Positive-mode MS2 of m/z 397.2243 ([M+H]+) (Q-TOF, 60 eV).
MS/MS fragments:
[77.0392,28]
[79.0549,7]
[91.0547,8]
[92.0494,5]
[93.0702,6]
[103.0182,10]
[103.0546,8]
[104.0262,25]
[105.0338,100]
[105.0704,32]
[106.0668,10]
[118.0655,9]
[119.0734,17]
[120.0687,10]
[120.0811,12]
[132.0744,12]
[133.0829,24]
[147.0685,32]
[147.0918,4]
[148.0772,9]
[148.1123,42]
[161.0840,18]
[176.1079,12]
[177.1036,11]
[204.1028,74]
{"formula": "C22H28N4O3", "fragments": "204.1028 C12H14NO2+, 177.1036 C10H13N2O+, 176.1079 C11H14NO+, 148.1123 C10H14N+, 120.0811 C8H10N+, 119.0734 C8H9N+, 105.0338 C7H5O+, 77.0392 C6H5+", "diagnostic_ions": "105.0338 = benzoyl; 77.0392 = phenyl", "smiles": "CCN(CC)C(=O)c1ccc(C(=O)NCc2cccc(N3CCOCC3)n2)cc1", "name": "N1,N1-diethyl-N4-{[6-(morpholin-4-yl)pyridin-2-yl]methyl}benzene-1,4-dicarboxamide"}
